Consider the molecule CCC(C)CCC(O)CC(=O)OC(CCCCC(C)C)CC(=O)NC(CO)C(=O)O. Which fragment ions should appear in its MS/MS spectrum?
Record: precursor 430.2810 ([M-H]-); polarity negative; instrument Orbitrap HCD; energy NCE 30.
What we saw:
274.1649;3 "C13H24NO5-" / 270.1698;70 "C14H24NO4-" / 256.1542;100 "C13H22NO4-" / 242.1388;10 "C12H20NO4-" / 240.1595;35 "C13H22NO3-" / 226.1439;46 "C12H20NO3-" / 212.1285;4 "C11H18NO3-" / 208.1699;7 "C13H22NO-" / 194.1543;9 "C12H20NO-" / 187.1333;3 "C10H19O3-" / 182.1544;3 "C11H20NO-" / 173.1179;31 "C9H17O3-" / 159.1024;21 "C8H15O3-" / 104.0350;12 "C3H6NO3-" / 74.0244;6 "C2H4NO2-" / 59.0135;12 "C2H3O2-"
